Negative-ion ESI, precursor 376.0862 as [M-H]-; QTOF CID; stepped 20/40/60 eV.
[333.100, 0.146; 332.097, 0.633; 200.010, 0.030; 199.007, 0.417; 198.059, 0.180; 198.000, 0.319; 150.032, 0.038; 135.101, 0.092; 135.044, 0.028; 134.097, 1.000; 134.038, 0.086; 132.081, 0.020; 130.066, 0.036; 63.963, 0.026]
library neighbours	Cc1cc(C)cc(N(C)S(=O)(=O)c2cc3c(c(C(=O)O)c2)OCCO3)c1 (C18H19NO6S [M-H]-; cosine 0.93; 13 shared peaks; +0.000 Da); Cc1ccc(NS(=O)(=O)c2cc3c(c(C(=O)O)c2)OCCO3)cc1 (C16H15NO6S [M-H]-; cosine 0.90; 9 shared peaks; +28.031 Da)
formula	C18H19NO6S
fragments	332.097 C17H18NO4S-, 199.007 C8H7O4S-, 198.059 C9H12NO2S-, 150.032 C8H6O3-, 134.097 C9H12N-, 134.038 C8H6O2-
neutral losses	CO2 (carbon dioxide) to 332.097
smiles	Cc1ccc(N(C)S(=O)(=O)c2cc3c(c(C(=O)O)c2)OCCO3)c(C)c1
name	7-[(2,4-dimethylphenyl)(methyl)sulfamoyl]-2,3-dihydro-1,4-benzodioxine-5-carboxylic acid
